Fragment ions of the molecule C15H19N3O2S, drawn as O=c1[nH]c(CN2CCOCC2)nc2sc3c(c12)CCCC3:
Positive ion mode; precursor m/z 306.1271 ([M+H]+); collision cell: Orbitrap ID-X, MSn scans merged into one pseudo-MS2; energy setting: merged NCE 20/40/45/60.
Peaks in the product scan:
43.018(81) = C2H3O+
56.049(149) = C3H6N+
70.065(63) = C4H8N+
89.038(50)
91.054(69)
100.076(492) = C5H10NO+
116.049(86)
133.011(56)
143.060(96)
144.068(104)
160.021(68)
177.048(655) = C9H9N2S+
192.048(104)
202.032(53) = C11H8NOS+
219.059(1000) = C11H11N2OS+
306.127(878) = C15H20N3O2S+
